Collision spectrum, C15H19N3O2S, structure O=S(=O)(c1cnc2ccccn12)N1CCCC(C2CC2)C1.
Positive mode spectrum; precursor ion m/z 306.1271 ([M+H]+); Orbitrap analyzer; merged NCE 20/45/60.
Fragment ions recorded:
67.054, 33 <C5H7+>
78.033, 31
79.041, 53 <C5H5N+>
82.065, 21 <C5H8N+>
96.044, 196
96.080, 28 <C6H10N+>
118.052, 327 <C7H6N2+>
119.060, 795 <C7H7N2+>
124.112, 131 <C8H14N+>
134.047, 41
198.033, 32 <C7H8N3O2S+>
306.127, 999 <C15H20N3O2S+>
